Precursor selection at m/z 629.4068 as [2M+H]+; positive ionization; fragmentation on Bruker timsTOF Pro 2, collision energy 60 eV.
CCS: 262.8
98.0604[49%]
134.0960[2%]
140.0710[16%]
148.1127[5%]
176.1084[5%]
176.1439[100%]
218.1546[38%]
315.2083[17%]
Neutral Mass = 314.1994
Formula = C19H26N2O2
Fragments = 218.1546 C14H20NO+, 176.1439 C12H18N+, 98.0604 C5H8NO+
Smiles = CC(C)c1ccc2c(c1)CCCN2C(=O)CC1CCCC(=O)N1
